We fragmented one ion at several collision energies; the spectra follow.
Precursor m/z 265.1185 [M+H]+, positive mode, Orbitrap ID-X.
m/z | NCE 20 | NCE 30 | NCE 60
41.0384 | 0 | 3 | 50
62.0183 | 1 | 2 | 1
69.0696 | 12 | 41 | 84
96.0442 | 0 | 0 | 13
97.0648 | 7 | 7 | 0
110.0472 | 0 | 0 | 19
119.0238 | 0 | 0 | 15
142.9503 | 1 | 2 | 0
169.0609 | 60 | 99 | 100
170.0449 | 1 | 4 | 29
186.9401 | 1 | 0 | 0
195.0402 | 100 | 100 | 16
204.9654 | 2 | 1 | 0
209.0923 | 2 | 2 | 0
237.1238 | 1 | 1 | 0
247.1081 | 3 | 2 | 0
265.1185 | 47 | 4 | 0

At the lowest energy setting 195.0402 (C8H7N2O4+) is the base peak; at the highest, 169.0609 (C7H9N2O3+) is.
Fragments: 195.0402 C8H7N2O4+; 169.0609 C7H9N2O3+; 119.0238 C6H3N2O+; 110.0472 C5H6N2O+; 96.0442 C5H6NO+; 69.0696 C5H9+; 41.0384 C3H5+
Formula: C13H16N2O4
Smiles: COC(=O)c1cnc(NC(=O)C(C)C2CC2)c(O)c1
